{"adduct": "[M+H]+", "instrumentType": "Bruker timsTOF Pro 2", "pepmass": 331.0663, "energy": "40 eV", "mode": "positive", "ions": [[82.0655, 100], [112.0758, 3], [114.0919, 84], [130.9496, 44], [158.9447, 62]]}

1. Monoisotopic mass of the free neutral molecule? 330.0579
2. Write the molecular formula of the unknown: C13H19BrN2O3
3. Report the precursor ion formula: C13H20BrN2O3+
4. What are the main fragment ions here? 158.9447 C5H4BrO+, 114.0919 C6H12NO+, 82.0655 C5H8N+
5. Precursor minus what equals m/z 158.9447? C8H16N2O2
6. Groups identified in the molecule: amide; methoxy; tertiary amine; pyrrolidine; furan; aryl bromide
7. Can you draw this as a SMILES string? c1(CN(C)C(=O)C2CC(OC)CN2C)ccc(Br)o1
